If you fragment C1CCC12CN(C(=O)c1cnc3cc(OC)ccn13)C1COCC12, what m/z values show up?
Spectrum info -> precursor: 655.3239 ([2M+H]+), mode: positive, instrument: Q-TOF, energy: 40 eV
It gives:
123.081 ... 25 C8H11O+ | 151.112 ... 259 | 163.049 ... 91 C8H7N2O2+ | 198.054 ... 35 | 199.144 ... 35 | 212.070 ... 36 | 326.150 ... 999 C18H20N3O3+
Collision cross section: 241.3
